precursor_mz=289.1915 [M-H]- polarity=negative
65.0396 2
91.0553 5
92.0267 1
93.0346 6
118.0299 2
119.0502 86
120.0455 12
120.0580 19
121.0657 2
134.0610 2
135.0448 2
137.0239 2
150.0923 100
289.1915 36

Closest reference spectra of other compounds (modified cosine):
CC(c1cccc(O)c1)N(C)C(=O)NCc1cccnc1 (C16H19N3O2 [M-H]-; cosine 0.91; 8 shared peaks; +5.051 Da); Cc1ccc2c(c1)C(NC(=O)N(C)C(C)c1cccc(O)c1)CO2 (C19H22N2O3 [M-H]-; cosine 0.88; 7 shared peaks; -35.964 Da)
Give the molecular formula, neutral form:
C17H26N2O2
Proposed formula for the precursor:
C17H25N2O2-
Which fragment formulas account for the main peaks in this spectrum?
150.0923 C9H12NO-; 120.0580 C8H8O-; 119.0502 C8H7O-
What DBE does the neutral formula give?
6
Anyone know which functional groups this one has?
phenol, urea, benzene ring
Deduced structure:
CC(c1cccc(O)c1)N(C)C(=O)NC1CCCCCC1
Instrument:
Orbitrap ID-X, MSn scans merged into one pseudo-MS2
Energy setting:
NCE 20/30/40/60 merged
